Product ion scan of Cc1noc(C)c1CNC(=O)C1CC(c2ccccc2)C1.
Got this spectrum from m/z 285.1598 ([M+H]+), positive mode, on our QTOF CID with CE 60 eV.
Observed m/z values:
strong (>30%): 91.0542 [C7H7+]
medium (5-30%): 68.0491 [C4H6N+] 82.0647 [C5H8N+] 103.0540 [C8H7+] 110.0603 [C6H8NO+] 115.0545 [C9H7+] 116.0617 [C9H8+] 128.0617 [C10H8+] 129.0694 [C10H9+] 131.0856 [C10H11+]
weak (<5%): 65.0380 [C5H5+] 77.0385 [C6H5+] 98.0600 [C5H8NO+] 127.0542 [C10H7+]
